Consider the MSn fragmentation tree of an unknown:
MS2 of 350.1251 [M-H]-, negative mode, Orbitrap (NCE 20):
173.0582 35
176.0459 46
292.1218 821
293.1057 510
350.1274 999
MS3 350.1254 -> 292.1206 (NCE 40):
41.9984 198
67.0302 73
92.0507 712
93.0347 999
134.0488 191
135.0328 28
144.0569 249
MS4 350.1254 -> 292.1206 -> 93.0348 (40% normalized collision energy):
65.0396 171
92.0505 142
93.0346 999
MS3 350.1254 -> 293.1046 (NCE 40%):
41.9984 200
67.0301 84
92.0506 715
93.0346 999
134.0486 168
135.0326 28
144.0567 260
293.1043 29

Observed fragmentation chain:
C18H16N5O3- -(C2H3NO)-> C16H13N4O2-
Formula: C18H17N5O3
Smiles: NC(=O)COc1ccc(C(=O)NCc2ccnc(-n3ccnc3)c2)cc1
